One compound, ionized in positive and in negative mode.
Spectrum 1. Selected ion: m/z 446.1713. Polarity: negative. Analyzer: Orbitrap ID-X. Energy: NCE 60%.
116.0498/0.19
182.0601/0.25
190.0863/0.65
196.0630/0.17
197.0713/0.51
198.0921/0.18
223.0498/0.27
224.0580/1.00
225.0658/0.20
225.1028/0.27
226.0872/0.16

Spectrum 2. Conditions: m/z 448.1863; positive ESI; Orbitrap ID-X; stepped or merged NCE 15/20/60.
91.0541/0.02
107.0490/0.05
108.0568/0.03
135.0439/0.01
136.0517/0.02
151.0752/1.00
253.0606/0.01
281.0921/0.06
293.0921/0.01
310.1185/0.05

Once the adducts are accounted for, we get 447.1786 from 446.1713 as [M-H]-; 447.1790 from 448.1863 as [M+H]+.
Top-ranked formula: C25H25N3O5
Which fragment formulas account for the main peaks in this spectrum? from the [M+H]+ precursor, 310.1185 C17H16N3O3+, 281.0921 C16H13N2O3+, 151.0752 C9H11O2+, 107.0490 C7H7O+
Structure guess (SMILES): CCN1C(=O)c2cc(NC(=O)NCc3ccc(OC)c(OC)c3)ccc2Oc2ccccc21
